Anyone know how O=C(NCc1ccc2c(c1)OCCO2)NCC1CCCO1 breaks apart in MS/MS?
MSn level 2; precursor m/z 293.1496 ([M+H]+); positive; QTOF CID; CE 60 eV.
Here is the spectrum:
149.0599:999[C9H9O2+] 123.0442:947[C7H7O2+] 77.0389:940[C6H5+] 105.0337:382[C7H5O+] 121.0655:278[C8H9O+] 91.0546:247[C7H7+] 85.0652:227[C5H9O+] 93.0703:179[C7H9+] 131.0492:159[C9H7O+] 103.0538:142[C8H7+] 67.0547:114[C5H7+]
Ion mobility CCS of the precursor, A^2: 167.6
